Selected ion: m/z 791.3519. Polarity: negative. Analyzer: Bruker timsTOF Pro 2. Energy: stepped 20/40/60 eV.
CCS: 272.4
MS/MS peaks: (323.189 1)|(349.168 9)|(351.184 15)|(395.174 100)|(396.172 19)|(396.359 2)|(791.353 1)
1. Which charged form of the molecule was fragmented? [2M-H]-
2. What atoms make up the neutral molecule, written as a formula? C21H24N4O4
3. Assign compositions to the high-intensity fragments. 351.184 C20H23N4O2-, 349.168 C20H21N4O2-
4. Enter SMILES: Cn1nc(C(=O)Nc2cccc(C(=O)N3CCCCC3C(=O)O)c2)cc1C1CC1
